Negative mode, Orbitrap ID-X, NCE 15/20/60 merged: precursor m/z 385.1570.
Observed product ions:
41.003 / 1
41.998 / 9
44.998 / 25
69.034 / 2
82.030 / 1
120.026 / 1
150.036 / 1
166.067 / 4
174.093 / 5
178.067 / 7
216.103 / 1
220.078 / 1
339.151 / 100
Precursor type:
[M+HCOO]-
NEUTRAL_LOSSES:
CH2O2 (formic acid from the adduct) to 339.151
Identify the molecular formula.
C20H21FN2O2
What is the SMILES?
Cc1ccc(CN2CC(C(=O)CNc3ccc(F)cc3)CC2=O)cc1
